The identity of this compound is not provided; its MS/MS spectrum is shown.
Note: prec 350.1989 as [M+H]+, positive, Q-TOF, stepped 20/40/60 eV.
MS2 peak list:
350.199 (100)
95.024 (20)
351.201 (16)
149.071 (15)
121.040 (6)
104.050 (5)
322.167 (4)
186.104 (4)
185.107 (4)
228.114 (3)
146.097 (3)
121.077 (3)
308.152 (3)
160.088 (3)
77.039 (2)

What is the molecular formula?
C20H23N5O
Molecular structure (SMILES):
CC(C)c1c(NC(=O)c2ccnn2C2CCC2)cnn1-c1ccccc1
